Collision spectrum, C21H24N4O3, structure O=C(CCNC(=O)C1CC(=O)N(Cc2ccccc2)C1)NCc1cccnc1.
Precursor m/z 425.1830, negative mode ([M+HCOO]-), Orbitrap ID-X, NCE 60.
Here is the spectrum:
major (30-100%) at m/z 98.0239.
moderate (5-30%) at m/z 41.9979 [CNO-], 44.9976, 70.0291, 106.0654, 149.0709, 161.0709.
minor (0-5%) at m/z 84.0446, 110.0239, 178.0974.
